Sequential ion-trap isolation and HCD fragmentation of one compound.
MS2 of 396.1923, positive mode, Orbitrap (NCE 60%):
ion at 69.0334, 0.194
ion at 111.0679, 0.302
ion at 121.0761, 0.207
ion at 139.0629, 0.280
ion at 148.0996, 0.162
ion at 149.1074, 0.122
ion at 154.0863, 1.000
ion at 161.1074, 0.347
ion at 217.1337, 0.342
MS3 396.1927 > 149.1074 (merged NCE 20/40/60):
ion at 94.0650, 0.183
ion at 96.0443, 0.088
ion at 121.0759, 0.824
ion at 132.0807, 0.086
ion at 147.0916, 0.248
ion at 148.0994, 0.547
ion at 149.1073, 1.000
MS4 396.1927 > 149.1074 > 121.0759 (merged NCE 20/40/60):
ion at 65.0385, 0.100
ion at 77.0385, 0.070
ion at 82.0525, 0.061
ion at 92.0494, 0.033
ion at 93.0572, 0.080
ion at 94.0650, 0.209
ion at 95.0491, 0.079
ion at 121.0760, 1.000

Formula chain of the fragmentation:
C22H26N3O4+ -(C13H13NO4)-> C9H13N2+ -(C2H4)-> C7H9N2+
- How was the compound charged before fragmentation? [M+H]+
- Which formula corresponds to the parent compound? C22H25N3O4
- What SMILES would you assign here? COc1cc(NC(=O)Nc2ccc3c(c2)CCCN3C(=O)C2CC2)cc(OC)c1
